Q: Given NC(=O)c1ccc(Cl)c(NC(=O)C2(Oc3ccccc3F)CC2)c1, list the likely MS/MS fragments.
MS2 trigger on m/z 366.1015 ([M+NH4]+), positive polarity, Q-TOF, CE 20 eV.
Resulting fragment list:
332.053(100) C17H12ClFNO3+
154.005(62)
350.082(9)
349.076(5) C17H15ClFN2O3+
Collision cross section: 263.9
